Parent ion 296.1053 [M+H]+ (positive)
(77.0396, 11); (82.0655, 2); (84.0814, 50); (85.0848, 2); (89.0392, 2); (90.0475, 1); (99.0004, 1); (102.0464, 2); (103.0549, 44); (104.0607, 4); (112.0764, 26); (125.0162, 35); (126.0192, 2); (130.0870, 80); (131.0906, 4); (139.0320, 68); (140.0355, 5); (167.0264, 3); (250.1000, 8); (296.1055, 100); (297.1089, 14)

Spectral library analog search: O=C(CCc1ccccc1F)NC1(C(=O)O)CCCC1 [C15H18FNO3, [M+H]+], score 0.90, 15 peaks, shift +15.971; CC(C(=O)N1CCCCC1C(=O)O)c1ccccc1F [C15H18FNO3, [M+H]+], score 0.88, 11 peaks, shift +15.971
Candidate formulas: C15H18ClNO3 (+1.7 ppm), C8H12F3N7O2 (-8.2 ppm), C14H15F2N3S (+8.6 ppm); 36 CHNOPSFCl formulas within 10 ppm
Which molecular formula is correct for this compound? C15H18ClNO3
Elemental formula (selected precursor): C15H19ClNO3+
Product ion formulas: 139.0320 C8H8Cl+; 130.0870 C6H12NO2+; 125.0162 C7H6Cl+; 103.0549 C8H7+; 84.0814 C5H10N+
SMILES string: O=C(O)C1(C)CCN(C(=O)CCc2ccccc2Cl)C1
Instrument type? Bruker timsTOF Pro 2
Energy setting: stepped 20/40/60 eV
Collision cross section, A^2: 163.9
